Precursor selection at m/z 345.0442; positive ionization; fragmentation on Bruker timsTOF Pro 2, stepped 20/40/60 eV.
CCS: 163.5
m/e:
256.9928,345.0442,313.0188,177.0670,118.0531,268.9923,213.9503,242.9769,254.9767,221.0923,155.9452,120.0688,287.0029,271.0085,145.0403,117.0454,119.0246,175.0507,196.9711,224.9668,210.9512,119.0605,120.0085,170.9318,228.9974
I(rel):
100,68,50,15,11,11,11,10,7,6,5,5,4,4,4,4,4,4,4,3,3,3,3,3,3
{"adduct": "[M+H]+", "neutral_mass": "344.0372", "neutral_losses": "CH4O (methanol) to 313.0188, C4H8O2 (C4H8O2) to 256.9928", "formula": "C13H17BrN2O4", "smiles": "COCC1CN(c2nccc(C(=O)OC)c2Br)CCO1"}
